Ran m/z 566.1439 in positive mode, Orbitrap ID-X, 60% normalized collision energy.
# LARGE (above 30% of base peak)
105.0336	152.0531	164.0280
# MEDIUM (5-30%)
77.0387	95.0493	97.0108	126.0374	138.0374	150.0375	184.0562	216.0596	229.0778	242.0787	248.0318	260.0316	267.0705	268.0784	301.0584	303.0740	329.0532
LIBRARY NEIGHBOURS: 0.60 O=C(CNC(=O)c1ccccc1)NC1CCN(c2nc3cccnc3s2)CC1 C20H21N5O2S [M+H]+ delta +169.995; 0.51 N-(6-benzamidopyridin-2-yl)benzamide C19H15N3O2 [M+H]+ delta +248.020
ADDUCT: [M+H]+
FORMULA: C29H23N7O2S2
SMILES: O=C(c1ccccc1)c1ccc2nc(NC(=O)c3csc(C4CCN(c5ncnc6ccsc56)CC4)n3)[nH]c2c1
